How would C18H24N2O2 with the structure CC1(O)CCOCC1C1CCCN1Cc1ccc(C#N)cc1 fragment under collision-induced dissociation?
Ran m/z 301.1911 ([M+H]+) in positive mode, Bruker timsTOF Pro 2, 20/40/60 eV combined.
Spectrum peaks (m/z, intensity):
301.1916 ... 61 <C18H25N2O2+>; 283.1811 ... 3 <C18H23N2O+>; 185.1080 ... 68 <C12H13N2+>; 145.0761 ... 2 <C9H9N2+>; 116.0498 ... 100 <C8H6N+>; 89.0385 ... 13 <C7H5+>; 79.0543 ... 2 <C6H7+>
